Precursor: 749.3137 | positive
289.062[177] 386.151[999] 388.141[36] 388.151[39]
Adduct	[2M+Na]+
Formula	C18H25N3O3S
Precursor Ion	C36H50N6NaO6S2+
Instrument	Bruker timsTOF Pro 2
Collision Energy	60 eV
Ccs	269.7
